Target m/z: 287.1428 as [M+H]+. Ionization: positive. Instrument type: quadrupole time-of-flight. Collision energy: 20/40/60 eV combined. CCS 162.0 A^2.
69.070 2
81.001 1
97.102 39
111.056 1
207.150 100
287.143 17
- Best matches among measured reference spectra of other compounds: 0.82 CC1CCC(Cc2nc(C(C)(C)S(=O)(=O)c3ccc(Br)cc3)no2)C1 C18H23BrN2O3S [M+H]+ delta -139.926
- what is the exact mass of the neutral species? 286.1351
- Formula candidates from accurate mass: C13H22N2O3S (+1.4 ppm), C8H23ClN6OS (+4.4 ppm), C14H15FN6 (+4.5 ppm), C10H20F2N2O5 (+5.2 ppm); 29 CHNOPSFCl formulas within 10 ppm
- Write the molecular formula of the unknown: C13H22N2O3S
- What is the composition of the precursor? C13H23N2O3S+
- Key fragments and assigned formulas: 207.150 C12H19N2O+; 97.102 C7H13+
- Hydrogen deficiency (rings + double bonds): 4
- Propose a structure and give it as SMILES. CCC1(c2nc(C(C)(C)S(C)(=O)=O)no2)CCCC1
